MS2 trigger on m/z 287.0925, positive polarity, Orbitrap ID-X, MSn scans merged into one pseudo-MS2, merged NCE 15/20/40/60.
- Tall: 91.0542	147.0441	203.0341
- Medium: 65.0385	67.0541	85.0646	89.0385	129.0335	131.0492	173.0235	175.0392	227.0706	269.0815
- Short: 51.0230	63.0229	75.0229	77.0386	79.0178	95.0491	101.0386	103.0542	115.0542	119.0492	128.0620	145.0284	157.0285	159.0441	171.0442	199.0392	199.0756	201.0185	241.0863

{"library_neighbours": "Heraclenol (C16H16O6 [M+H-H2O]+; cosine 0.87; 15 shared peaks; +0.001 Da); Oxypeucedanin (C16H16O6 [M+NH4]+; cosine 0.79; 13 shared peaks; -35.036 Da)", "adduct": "[M+H]+", "formula": "C16H14O5", "diagnostic_ions": "77.0386 = phenyl", "class": "Furanocoumarins", "smiles": "CC1(C)OC1COc1c2occc2cc2ccc(=O)oc12", "name": "Heraclenin", "reported_from": "Prangos uloptera, Ammi majus, among others"}
